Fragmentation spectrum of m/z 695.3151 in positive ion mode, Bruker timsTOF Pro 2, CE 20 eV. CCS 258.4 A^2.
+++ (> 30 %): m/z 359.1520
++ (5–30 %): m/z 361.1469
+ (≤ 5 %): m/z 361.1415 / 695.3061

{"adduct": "[2M+Na]+", "formula": "C16H24N4O2S"}
